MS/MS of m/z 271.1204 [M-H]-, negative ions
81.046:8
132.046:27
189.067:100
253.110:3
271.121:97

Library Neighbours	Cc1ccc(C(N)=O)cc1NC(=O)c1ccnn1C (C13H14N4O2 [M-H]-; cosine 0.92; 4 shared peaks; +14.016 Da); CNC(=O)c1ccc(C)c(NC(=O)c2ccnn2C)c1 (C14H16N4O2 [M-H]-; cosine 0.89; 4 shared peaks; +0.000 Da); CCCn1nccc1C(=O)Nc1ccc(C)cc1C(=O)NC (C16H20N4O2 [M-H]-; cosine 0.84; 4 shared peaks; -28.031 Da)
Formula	C14H16N4O2
Precursor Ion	C14H15N4O2-
Smiles	C(=O)(NC)c1ccc(C)c(NC(=O)c2cncn2C)c1
Instrument	Bruker timsTOF Pro 2
Collision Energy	20/40/60 eV combined
Ccs	167.4
